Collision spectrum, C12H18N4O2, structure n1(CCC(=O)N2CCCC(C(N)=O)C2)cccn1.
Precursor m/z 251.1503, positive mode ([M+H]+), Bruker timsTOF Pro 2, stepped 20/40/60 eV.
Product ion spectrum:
m/z = 69.045, 84.081, 112.077, 123.056, 124.077, 138.092, 166.087, 183.114
I(rel) = 11, 28, 43, 100, 15, 13, 55, 59
ann = C3H5N2+, C5H10N+, C6H10NO+, C6H7N2O+, C7H10NO+, C8H12NO+, C9H12NO2+, C9H15N2O2+
Ion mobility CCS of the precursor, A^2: 151.9
